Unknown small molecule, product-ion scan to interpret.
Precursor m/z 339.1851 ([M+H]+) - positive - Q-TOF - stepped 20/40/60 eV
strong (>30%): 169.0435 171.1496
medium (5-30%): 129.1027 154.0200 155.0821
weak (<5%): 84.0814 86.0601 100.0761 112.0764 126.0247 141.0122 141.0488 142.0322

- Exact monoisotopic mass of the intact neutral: 338.1776
- Which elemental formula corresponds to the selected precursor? C16H27N4O2S+
- Interpret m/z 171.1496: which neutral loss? C7H8N2OS
- Based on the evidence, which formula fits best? C16H26N4O2S
- IHD? 6
- Give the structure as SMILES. CCc1nc(NC(=O)N2CC(N3CCOCC3)CC2C)sc1C
